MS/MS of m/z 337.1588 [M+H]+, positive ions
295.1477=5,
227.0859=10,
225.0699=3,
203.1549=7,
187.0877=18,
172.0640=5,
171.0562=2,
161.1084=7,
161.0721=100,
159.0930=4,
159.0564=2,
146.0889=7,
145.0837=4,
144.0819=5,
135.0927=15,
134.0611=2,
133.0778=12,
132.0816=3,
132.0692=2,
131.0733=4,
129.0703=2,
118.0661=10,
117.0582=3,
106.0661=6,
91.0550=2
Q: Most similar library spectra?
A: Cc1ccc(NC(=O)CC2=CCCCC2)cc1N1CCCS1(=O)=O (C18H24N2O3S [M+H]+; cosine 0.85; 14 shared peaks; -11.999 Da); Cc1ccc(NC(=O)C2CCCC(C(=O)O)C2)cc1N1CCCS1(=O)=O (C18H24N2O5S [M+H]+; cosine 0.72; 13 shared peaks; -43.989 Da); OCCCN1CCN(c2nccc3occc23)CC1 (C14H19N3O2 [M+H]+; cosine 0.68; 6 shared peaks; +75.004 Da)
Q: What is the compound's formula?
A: C17H24N2O3S
Q: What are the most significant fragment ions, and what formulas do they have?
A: 227.0859 C10H15N2O2S+, 203.1549 C13H19N2+, 187.0877 C11H11N2O+, 161.1084 C10H13N2+, 161.0721 C9H9N2O+, 135.0927 C8H11N2+, 118.0661 C8H8N+, 106.0661 C7H8N+
Q: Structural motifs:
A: amide, aniline nitrogen, sulfonamide, benzene ring
Q: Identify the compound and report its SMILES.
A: C(=O)(CC(C)=C(C)C)Nc1ccc(C)c(N2CCCS2(=O)=O)c1
Q: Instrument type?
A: Bruker timsTOF Pro 2
Q: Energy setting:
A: 40 eV
Q: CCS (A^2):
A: 180.7
